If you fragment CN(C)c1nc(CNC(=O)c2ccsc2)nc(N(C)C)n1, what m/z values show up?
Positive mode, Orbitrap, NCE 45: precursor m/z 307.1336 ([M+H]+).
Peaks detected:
|| peak || mz || abundance ||
|| 1 || 307.1334 || 52 ||
|| 2 || 289.1232 || 49 ||
|| 3 || 180.1238 || 40 ||
|| 4 || 168.0205 || 181 ||
|| 5 || 140.0258 || 32 ||
|| 6 || 110.9894 || 1000 ||
|| 7 || 110.0708 || 608 ||
|| 8 || 98.0708 || 275 ||
